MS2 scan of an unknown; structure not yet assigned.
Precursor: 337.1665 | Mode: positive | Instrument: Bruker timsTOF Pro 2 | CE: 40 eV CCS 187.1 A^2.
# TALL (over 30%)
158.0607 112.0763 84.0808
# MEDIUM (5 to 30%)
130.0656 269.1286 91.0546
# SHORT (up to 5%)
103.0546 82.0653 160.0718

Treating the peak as [M+H]+ leaves a neutral of 337.1665 - 1.0073 = 336.1592 Da.
My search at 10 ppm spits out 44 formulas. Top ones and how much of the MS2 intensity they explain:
C16H21FN4O3 -1.6 ppm, 98%
C19H20N4O2 +1.8 ppm, 99%
C12H17FN10O +6.4 ppm, 99%
Tied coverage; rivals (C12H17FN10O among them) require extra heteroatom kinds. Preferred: C19H20N4O2, +1.8 ppm, RDBE 12.
Breaking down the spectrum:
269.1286 C16H17N2O2+, loss of C3H4N2
158.0607 C10H8NO+, loss of C9H13N3O
130.0656 C9H8N+, loss of C10H13N3O2
112.0763 C6H10NO+, loss of C13H11N3O
91.0546 C7H7+, loss of C12H14N4O2
84.0808 C5H10N+, loss of C14H11N3O2
The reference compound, Cc1ccc(-c2cc(C(=O)N3CCCC3Cn3cccn3)on2)cc1, has the formula C19H20N4O2.
